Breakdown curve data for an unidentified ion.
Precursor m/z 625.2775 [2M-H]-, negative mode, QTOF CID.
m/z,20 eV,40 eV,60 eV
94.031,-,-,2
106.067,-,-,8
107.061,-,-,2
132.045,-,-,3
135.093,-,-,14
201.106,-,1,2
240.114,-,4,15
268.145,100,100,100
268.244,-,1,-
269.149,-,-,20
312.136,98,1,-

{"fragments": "312.136 C17H18N3O3-, 268.145 C16H18N3O-, 240.114 C14H14N3O-, 135.093 C8H11N2-", "formula": "C17H19N3O3", "name": "2-[3-(3-cyclopropyl-1-ethyl-1H-pyrazole-4-amido)phenyl]acetic acid", "smiles": "CCn1cc(C(=O)Nc2cccc(CC(=O)O)c2)c(C2CC2)n1"}
